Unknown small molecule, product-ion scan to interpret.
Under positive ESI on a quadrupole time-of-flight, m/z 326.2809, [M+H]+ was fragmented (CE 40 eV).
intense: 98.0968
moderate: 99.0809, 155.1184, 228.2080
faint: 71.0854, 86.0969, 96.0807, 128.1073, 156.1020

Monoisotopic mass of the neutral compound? 325.2729
Assign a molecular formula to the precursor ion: C18H36N3O2+
Label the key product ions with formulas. 228.2080 C12H26N3O+; 155.1184 C8H15N2O+; 99.0809 C6H11O+; 98.0968 C6H12N+
How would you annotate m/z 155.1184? C8H15N2O+
The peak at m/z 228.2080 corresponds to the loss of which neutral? C6H10O
Top-ranked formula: C18H35N3O2
Calculate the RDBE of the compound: 3
Structural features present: amide; tertiary amine; piperidine
Enter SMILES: CCN(CC)CC1CCN(C(=O)CNC(=O)CC(C)(C)C)CC1
